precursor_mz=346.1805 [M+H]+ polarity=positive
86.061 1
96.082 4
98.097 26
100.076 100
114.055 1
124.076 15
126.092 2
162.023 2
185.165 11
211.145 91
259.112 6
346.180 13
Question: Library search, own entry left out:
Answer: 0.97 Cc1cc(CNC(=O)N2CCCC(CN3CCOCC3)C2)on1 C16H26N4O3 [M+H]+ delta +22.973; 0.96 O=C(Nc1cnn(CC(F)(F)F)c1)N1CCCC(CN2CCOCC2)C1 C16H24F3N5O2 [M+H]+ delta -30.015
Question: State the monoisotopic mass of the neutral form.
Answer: 345.1722
Question: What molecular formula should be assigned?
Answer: C15H27N3O4S
Question: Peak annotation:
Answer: 211.145 C11H19N2O2+; 100.076 C5H10NO+; 98.097 C6H12N+
Question: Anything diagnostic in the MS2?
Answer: 100.076 = methylene-morpholinium
Question: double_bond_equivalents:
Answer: 4
Question: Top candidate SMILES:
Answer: O=C(NC1CCS(=O)(=O)C1)N1CCCC(CN2CCOCC2)C1
Question: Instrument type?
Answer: Bruker timsTOF Pro 2
Question: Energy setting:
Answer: 40 eV
Question: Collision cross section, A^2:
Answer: 179.0
